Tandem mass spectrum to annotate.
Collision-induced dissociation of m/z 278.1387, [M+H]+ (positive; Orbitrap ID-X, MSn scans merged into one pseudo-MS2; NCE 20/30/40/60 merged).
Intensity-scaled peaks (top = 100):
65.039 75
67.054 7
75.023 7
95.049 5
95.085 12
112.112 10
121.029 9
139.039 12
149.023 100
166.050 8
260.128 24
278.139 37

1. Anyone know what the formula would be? C15H19NO4
2. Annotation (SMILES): O=C(O)c1ccc(C(=O)N2CCCC2CCCO)cc1
